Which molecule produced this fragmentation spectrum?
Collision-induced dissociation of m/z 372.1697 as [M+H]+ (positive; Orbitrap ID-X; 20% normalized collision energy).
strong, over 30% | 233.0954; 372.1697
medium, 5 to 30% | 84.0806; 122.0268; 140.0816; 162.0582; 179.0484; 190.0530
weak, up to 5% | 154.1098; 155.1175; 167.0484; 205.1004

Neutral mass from [M+H]+: 372.1697 - 1.0073 = 371.1624 Da.
Formula: C15H25N5O4S, -0.8 ppm, RDBE 6 (one of 34 candidates at 5 ppm).
Fragment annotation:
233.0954 C9H17N2O3S+, loss of C6H9N3O
179.0484 C5H11N2O3S+, loss of C10H15N3O
140.0816 C6H10N3O+, loss of C9H16N2O3S
122.0268 C3H8NO2S+, loss of C12H18N4O2
84.0806 C5H10N+, loss of C10H16N4O4S; tetrahydropyridinium (piperidine type)
All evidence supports C15H25N5O4S with the connectivity CN(C)c1nccnc1OC1CCCN(C(=O)CN(C)S(C)(=O)=O)C1.
